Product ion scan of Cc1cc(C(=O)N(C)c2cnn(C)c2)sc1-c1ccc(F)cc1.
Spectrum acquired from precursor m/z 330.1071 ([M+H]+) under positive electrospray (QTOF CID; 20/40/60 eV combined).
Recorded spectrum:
big peaks (> 30 %): 147.0609, 219.0279, 330.1079
mid-size peaks (5–30 %): 110.0719, 127.0545, 138.0667, 146.0530
small peaks (≤ 5 %): 191.0330
